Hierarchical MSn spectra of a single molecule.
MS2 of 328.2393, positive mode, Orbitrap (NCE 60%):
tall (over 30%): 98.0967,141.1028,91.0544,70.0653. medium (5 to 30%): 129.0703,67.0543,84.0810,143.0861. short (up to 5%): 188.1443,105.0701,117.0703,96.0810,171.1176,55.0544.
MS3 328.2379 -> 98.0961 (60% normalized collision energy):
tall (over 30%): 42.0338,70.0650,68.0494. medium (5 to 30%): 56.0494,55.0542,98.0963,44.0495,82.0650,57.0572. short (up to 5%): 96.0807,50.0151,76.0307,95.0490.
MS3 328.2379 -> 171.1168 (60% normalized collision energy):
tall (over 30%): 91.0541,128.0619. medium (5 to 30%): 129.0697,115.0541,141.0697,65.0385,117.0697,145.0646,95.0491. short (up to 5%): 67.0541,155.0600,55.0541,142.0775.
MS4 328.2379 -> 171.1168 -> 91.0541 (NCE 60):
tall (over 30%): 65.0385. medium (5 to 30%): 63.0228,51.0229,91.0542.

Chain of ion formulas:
C20H30N3O+ -(C14H18N2O)-> C6H12N+
C20H30N3O+ -(C7H15N3O)-> C13H15+ -(C6H8)-> C7H7+
adduct	[M+H]+
formula	C20H29N3O
name	(1R,3R,5S)-N-(1-methylpiperidin-3-yl)-3-phenyl-8-azabicyclo[3.2.1]octane-8-carboxamide
smiles	C(=O)(NC1CCCN(C)C1)N1C2CCC1CC(c1ccccc1)C2
